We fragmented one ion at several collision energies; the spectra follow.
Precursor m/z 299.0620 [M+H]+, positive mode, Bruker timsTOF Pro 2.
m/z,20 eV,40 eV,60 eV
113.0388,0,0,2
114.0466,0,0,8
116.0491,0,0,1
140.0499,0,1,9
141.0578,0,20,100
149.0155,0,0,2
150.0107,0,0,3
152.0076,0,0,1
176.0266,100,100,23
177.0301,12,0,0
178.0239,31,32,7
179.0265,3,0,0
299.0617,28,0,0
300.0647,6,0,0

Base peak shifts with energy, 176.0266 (C10H7ClN+) first, then 141.0578 (C10H7N+) at the top of the ramp.
Formula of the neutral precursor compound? C13H15ClN2O2S
Canonical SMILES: C(CS(C)(=O)=O)NCc1ccc(Cl)c2cccnc12
